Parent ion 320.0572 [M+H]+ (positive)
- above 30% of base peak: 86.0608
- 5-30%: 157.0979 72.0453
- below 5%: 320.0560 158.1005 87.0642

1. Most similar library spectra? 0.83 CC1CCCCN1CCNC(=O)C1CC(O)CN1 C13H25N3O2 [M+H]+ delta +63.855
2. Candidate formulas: C12H15Cl2N3O3 (+2.7 ppm), C14H11FN3O3P (-7.2 ppm), C13H9F4NO4 (+9.9 ppm); 70 CHNOPSFCl formulas within 10 ppm
3. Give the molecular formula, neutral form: C12H15Cl2N3O3
4. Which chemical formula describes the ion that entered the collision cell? C12H16Cl2N3O3+
5. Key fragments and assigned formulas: 157.0979 C7H13N2O2+; 86.0608 C4H8NO+; 72.0453 C3H6NO+
6. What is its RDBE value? 6
7. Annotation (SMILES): n1cc(Cl)cc(Cl)c1OCCNC(=O)C1COCCN1
8. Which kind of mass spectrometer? Bruker timsTOF Pro 2
9. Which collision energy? 20/40/60 eV combined
10. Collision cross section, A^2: 237.3
